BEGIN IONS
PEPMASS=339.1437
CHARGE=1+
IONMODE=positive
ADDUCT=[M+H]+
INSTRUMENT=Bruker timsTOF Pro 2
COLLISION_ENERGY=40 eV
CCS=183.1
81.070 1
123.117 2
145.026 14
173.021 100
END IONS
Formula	C16H17F3N4O
Precursor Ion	C16H18F3N4O+
Fragments	173.021 C8H4F3O+; 145.026 C7H4F3+
Smiles	O=C(c1ccc(C(F)F)c(F)c1)N1CCC(Cn2cncn2)CC1
Name	1-[4-(difluoromethyl)-3-fluorobenzoyl]-4-[(1H-1,2,4-triazol-1-yl)methyl]piperidine
